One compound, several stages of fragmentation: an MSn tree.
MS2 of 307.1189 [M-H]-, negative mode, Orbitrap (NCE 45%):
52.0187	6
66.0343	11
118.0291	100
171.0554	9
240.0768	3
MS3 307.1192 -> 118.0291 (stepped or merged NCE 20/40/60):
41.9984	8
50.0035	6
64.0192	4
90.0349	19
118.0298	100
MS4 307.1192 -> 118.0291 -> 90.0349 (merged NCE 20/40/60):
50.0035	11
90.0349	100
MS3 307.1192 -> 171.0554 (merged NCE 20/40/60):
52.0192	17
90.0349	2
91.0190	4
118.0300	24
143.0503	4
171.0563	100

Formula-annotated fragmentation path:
C17H15N4O2- -(C10H11N3O)-> C7H4NO- -(CO)-> C6H4N-
C17H15N4O2- -(C7H8N2O)-> C10H7N2O-
Formula: C17H16N4O2
Smiles: O=C(NCCn1cccc1)c1[nH]nc2c1COc1ccccc1-2
